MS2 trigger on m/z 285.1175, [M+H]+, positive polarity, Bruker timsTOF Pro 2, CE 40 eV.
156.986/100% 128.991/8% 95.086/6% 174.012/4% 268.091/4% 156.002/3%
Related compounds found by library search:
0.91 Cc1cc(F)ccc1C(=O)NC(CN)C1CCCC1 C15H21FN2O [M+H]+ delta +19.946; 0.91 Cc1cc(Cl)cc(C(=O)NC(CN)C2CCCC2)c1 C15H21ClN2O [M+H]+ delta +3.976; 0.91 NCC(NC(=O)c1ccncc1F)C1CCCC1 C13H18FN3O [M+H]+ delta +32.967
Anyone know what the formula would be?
C14H18ClFN2O
Peak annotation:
156.986 C7H3ClFO+; 128.991 C6H3ClF+; 95.086 C7H11+
What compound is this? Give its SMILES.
NCC(NC(=O)c1ccc(F)cc1Cl)C1CCCC1
Compound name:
N-(2-amino-1-cyclopentylethyl)-2-chloro-4-fluorobenzamide
